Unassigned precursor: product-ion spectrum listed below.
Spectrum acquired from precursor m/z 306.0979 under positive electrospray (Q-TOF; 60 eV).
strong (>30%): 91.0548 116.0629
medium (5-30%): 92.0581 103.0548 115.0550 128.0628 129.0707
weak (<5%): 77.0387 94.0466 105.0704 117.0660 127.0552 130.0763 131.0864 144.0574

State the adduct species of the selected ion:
[M+H]+
Do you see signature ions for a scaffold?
91.0548 = benzyl/tropylium
Determine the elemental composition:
C13H17F2NO3S
Please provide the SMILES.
O=S(=O)(NCC(F)(F)CO)c1ccc2c(c1)CCCC2
